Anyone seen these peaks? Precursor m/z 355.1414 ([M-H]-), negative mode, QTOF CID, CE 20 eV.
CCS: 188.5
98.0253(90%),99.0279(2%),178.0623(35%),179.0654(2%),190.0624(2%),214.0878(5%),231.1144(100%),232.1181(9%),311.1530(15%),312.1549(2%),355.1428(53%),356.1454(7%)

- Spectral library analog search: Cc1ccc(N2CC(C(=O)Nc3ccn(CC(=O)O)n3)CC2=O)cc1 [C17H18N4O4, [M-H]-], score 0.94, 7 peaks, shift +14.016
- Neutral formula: C18H20N4O4
- Key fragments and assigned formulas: 311.1530 C17H19N4O2-, 231.1144 C13H15N2O2-, 214.0878 C13H12NO2-, 178.0623 C8H8N3O2-, 98.0253 C4H4NO2-
- Neutral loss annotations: CO2 (carbon dioxide) to 311.1530
- Annotation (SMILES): CCc1ccc(N2CC(C(=O)Nc3ccn(CC(=O)O)n3)CC2=O)cc1
- Identify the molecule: 2-{3-[1-(4-ethylphenyl)-5-oxopyrrolidine-3-amido]-1H-pyrazol-1-yl}acetic acid
